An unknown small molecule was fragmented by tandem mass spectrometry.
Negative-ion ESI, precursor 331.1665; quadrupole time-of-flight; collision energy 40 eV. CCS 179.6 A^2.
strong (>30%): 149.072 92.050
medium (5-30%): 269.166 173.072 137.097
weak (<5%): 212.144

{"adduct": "[M-H]-", "formula": "C18H24N2O4", "groups": "carboxylic acid, amide, benzene ring", "smiles": "CNC(=O)c1ccccc1NC(=O)CC1(CC(=O)O)CCCCC1"}
